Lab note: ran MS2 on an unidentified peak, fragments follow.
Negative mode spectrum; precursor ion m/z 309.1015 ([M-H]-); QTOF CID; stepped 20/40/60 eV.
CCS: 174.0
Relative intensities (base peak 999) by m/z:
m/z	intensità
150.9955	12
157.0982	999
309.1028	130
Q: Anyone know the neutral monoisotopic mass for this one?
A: 310.1084
Q: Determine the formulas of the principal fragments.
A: 157.0982 C7H13N2O2-
Q: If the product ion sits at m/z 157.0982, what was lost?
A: C8H5ClO
Q: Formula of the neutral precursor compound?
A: C15H19ClN2O3
Q: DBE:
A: 7
Q: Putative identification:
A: 2-({1-[2-(3-chlorophenyl)acetyl]-3-methylpyrrolidin-3-yl}amino)acetic acid
Q: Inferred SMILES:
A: CC1(NCC(=O)O)CCN(C(=O)Cc2cccc(Cl)c2)C1
